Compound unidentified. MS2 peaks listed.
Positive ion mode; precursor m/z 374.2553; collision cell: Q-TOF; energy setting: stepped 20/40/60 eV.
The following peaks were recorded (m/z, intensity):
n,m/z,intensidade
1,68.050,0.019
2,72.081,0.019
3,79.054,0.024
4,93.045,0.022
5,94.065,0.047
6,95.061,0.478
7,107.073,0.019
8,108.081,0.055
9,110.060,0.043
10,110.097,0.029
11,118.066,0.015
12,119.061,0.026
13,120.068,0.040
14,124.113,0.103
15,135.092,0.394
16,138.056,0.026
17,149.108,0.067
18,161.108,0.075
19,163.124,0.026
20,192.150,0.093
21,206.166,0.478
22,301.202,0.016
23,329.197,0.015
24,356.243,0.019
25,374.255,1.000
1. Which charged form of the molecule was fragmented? [M+H]+
2. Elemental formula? C20H31N5O2
3. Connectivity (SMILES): CCN1CCCC(CN(C)C(=O)Cc2c(C)noc2C)C1c1cnn(C)c1
